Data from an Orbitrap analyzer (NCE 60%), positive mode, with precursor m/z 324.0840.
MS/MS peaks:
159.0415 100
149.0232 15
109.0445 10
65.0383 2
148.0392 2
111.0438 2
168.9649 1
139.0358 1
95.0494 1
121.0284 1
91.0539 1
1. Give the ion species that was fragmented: [M+H]+
2. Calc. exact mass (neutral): 323.0769
3. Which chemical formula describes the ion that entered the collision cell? C16H13F3NO3+
4. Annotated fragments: 159.0415 C8H6F3+; 149.0232 C8H5O3+; 109.0445 C7H6F+
5. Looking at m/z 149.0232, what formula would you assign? C8H5O3+
6. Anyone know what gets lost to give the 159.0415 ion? C8H7NO3
7. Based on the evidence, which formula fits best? C16H12F3NO3
8. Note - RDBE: 10
9. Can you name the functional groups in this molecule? amide, benzene ring, trifluoromethyl
10. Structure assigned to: N-[3-(trifluoromethyl)benzyl]-1,3-benzodioxole-5-carboxamide
11. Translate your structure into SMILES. O=C(NCc1cccc(C(F)(F)F)c1)c1ccc2c(c1)OCO2
